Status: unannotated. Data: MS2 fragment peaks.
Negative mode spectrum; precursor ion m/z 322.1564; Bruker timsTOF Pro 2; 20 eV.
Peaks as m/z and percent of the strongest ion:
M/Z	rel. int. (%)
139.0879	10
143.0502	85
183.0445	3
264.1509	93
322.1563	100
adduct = [M-H]-
formula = C19H21N3O2
groups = amide, benzene ring, pyrazole
smiles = c1cccc2ccc(OCC(=O)Nc3ccnn3CC(C)C)cc12
